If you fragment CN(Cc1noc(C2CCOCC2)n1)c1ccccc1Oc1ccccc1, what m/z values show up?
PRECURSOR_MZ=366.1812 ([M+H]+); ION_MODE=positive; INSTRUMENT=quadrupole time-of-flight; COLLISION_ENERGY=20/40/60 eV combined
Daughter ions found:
Faint: m/z 366.1822 [C21H24N3O3+], 273.1480, 120.0451 [C7H6NO+], 105.0707 [C8H9+]
Moderate: m/z 196.0765 [C13H10NO+], 91.0551 [C7H7+]
Intense: m/z 212.1085 [C14H14NO+]
